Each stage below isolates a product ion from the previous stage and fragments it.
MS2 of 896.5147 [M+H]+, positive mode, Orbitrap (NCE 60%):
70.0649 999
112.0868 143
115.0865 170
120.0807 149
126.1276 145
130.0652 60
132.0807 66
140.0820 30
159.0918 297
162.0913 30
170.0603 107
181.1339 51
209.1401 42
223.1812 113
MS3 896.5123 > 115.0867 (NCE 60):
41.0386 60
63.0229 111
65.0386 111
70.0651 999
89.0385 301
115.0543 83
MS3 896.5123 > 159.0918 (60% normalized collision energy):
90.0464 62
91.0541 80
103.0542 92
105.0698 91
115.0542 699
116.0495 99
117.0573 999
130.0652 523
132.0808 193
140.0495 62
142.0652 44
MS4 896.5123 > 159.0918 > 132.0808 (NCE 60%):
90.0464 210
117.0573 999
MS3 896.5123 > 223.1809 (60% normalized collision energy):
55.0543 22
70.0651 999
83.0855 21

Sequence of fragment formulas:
C47H66N11O7+ -(C37H55N9O7)-> C10H11N2+ -(CHN)-> C9H10N+
Question: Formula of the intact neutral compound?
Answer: C47H65N11O7
Question: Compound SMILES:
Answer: CC(=O)NC(Cc1ccccc1)C(=O)NC1CCCNC(=O)C(CCCN=C(N)N)NC(=O)C(Cc2c[nH]c3ccccc23)NC(=O)C(CC2CCCCC2)NC(=O)C2CCCN2C1=O
Question: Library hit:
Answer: PMX-53
